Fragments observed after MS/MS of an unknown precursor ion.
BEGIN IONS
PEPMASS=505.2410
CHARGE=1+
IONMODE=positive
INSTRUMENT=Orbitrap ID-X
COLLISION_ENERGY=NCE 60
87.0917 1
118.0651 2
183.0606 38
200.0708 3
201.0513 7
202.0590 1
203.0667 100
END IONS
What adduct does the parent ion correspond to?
[M+H]+
What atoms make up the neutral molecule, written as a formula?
C29H30F2N4O2
Structure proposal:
NC(CC(=O)N1CCN(C(c2ccc(F)cc2)c2ccc(F)cc2)CC1)C(=O)N1Cc2ccccc2C1
Name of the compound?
1G244
